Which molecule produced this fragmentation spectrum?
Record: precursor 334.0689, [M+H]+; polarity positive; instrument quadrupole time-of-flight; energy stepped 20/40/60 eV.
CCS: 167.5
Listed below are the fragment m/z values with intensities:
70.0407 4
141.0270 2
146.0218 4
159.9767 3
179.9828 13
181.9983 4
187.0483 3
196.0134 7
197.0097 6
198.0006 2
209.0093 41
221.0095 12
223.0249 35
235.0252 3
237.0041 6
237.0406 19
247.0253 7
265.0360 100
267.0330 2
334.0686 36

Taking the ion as [M+H]+, the neutral mass is 334.0689 - 1.0073 = 333.0616 Da.
My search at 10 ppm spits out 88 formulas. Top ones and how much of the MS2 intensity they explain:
C10H10F3N7OS -1.0 ppm, 100%
C10H16ClF3N3O2P -1.4 ppm, 100%
C7H8F5N7O3 +2.2 ppm, 100%
C15H15N3O2S2 +3.2 ppm, 100%
C12H11ClF3N5O +3.6 ppm, 100%
Candidates C12H11ClF3N5O and C7H8F5N7O3 share identical fragment coverage; final call C12H11ClF3N5O (+3.6 ppm, RDBE 8).
Fragment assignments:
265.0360 C10H9ClF3N2O+, loss of C2H3N3
237.0406 C9H9ClF3N2+, loss of C3H3N3O
223.0249 C8H7ClF3N2+, loss of C4H5N3O
209.0093 C7H5ClF3N2+, loss of C5H7N3O
179.9828 C6H2ClF3N+, loss of C6H10N4O
Rough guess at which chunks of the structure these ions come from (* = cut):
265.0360 *C1COCCN1c1ncc(C(F)(F)F)cc1Cl
223.0249 *CCN(*)c1ncc(C(F)(F)F)cc1Cl
209.0093 *CN(*)c1ncc(C(F)(F)F)cc1Cl
179.9828 *c1ncc(C(F)(F)F)cc1Cl
Spectrum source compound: C1OCCN(c2ncc(C(F)(F)F)cc2Cl)C1c1nc[nH]n1, C12H11ClF3N5O.
